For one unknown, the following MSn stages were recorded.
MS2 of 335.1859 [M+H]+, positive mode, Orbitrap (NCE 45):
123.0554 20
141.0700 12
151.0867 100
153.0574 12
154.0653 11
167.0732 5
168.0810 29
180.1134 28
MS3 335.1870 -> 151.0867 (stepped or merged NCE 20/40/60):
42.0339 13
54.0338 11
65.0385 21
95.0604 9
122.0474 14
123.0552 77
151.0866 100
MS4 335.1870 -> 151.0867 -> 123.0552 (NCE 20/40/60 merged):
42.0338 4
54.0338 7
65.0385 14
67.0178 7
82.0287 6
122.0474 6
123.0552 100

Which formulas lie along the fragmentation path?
C20H23N4O+ -(C12H12N2)-> C8H11N2O+ -(C2H4)-> C6H7N2O+
Question: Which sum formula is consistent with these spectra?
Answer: C20H22N4O
Question: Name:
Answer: 4-[1-(1-ethyl-3,5-dimethyl-1H-pyrazole-4-carbonyl)-1,2,3,6-tetrahydropyridin-4-yl]benzonitrile
Question: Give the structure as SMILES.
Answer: CCn1nc(C)c(C(=O)N2CC=C(c3ccc(C#N)cc3)CC2)c1C
